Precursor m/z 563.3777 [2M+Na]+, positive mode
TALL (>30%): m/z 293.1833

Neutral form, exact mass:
270.1943
State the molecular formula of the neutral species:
C14H26N2O3
What's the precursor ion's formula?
C28H52N4NaO6+
Instrument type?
Bruker timsTOF Pro 2
Which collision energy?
20 eV
CCS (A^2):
232.4
